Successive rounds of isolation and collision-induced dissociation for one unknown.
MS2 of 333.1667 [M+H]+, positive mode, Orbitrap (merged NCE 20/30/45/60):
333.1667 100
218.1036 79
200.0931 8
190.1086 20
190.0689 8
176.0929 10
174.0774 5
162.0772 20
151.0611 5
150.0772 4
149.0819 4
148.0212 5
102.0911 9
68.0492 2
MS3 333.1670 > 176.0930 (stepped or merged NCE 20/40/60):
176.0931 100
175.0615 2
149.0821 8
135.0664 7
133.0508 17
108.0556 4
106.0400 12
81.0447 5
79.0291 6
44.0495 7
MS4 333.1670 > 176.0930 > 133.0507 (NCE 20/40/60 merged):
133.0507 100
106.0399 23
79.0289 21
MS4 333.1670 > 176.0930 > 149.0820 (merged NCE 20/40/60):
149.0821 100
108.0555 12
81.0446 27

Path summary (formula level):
C15H21N6O3+ -(C7H11NO3)-> C8H10N5+ -(C2H5N)-> C6H5N4+
C15H21N6O3+ -(C7H11NO3)-> C8H10N5+ -(CHN)-> C7H9N4+
Q: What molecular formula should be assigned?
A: C15H20N6O3
Q: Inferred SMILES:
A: Cn1cnc2c(N3CCOC(C(=O)N4CCOCC4)C3)ncnc21
